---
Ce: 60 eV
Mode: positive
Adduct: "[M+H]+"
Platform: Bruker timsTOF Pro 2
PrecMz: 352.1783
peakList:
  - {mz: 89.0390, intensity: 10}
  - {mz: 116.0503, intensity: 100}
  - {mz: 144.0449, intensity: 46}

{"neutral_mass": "351.1695", "formula": "C19H21N5O2", "fragments": "144.0449 C9H6NO+; 116.0503 C8H6N+", "smiles": "COC1CC(c2nc(C3CC3)n[nH]2)N(C(=O)c2ccc3cc[nH]c3c2)C1"}
